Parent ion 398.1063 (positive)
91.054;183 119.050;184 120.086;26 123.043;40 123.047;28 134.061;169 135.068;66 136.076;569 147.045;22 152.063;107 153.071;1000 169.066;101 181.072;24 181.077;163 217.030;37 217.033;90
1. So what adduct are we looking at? [M+H]+
2. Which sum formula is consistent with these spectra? C21H19NO5S
3. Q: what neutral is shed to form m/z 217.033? C9H11NO3
4. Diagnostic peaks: 136.076 = tyrosine immonium; 91.054 = benzyl/tropylium
5. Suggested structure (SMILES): O=C(O)C(Cc1ccc(O)cc1)NS(=O)(=O)c1ccc(-c2ccccc2)cc1
6. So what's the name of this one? (2R)-2-{[1,1'-biphenyl]-4-sulfonamido}-3-(4-hydroxyphenyl)propanoic acid
7. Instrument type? Bruker timsTOF Pro 2
8. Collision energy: 40 eV
9. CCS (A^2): 191.5
